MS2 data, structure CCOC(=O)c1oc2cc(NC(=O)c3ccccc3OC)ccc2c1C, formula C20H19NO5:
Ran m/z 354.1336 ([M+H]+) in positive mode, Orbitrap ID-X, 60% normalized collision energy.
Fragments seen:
(77.038,2%) [C6H5+] / (79.054,5%) [C6H7+] / (95.049,14%) [C6H7O+] / (135.044,100%) [C8H7O2+]
